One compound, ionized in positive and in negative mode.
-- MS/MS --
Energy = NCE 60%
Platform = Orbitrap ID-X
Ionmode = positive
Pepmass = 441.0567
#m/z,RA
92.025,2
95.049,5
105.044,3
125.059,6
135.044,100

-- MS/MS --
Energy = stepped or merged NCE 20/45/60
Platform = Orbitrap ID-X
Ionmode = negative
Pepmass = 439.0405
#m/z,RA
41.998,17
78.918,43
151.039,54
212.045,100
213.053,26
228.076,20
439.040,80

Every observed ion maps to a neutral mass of 440.0494 from 441.0567 as [M+H]+, 440.0478 from 439.0405 as [M-H]-.
formula	C20H17BrN4O3
fragments	from the [M-H]- precursor, 228.076 C12H10N3O2-, 213.053 C11H7N3O2-, 212.045 C11H6N3O2-, 78.918 Br-, 41.998 CNO-
smiles	c1(CNC(=O)c2nccnc2NC(=O)c2ccc(OC)cc2)ccc(Br)cc1
name	N-[(4-BROMOPHENYL)METHYL]-3-(4-METHOXYBENZAMIDO)PYRAZINE-2-CARBOXAMIDE
